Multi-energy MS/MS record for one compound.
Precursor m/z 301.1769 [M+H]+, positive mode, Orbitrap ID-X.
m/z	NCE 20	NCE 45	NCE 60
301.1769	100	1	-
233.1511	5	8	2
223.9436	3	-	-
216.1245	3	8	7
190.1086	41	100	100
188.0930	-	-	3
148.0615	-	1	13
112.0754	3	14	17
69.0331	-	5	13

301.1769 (C15H21N6O+) is most intense at low collision energy but is overtaken by 190.1086 (C9H12N5+) at high collision energy.
{"formula": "C15H20N6O", "smiles": "O=C(NCCn1ncc2c(N3CCCC3)ncnc21)C1CC1"}
